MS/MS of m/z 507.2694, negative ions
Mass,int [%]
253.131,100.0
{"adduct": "[2M-H]-", "neutral_mass": "254.1379", "formula": "C11H18N4O3", "fragments": "253.131 C11H17N4O3-", "smiles": "C(C(C)C)C(NC(=O)Cc1nc(C)n[nH]1)C(=O)O", "instrument": "Bruker timsTOF Pro 2", "collision_energy": "20 eV", "ccs": "223.1"}
